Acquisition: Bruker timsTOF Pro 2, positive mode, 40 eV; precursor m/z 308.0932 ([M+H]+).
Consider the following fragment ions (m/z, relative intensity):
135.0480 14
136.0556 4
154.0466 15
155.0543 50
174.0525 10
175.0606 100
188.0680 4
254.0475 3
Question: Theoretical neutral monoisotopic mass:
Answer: 307.0854
Question: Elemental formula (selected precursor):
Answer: C13H17F3NO2S+
Question: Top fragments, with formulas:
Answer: 254.0475 C9H11F3NO2S+, 188.0680 C9H9F3N+, 174.0525 C8H7F3N+, 154.0466 C8H6F2N+
Question: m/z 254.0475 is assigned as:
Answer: C9H11F3NO2S+
Question: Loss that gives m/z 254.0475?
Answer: C4H6
Question: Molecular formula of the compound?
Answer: C13H16F3NO2S
Question: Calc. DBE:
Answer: 5
Question: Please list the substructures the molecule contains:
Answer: aniline nitrogen; benzene ring; trifluoromethyl
Question: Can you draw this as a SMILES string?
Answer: CN(CC1CC1)c1ccc(S(C)(=O)=O)cc1C(F)(F)F
Question: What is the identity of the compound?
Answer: N-(cyclopropylmethyl)-4-methanesulfonyl-N-methyl-2-(trifluoromethyl)aniline
